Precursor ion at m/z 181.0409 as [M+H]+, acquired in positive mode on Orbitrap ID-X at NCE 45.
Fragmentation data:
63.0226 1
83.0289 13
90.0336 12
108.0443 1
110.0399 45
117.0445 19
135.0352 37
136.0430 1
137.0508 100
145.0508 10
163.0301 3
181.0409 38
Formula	C8H5FN2O2
Fragments	163.0301 C8H4FN2O+, 137.0508 C7H6FN2+, 135.0352 C7H4FN2+, 117.0445 C7H5N2+
Smiles	O=C(O)c1cc2nc[nH]c2cc1F
Name	5-fluoro-1H-1,3-benzodiazole-6-carboxylic acid
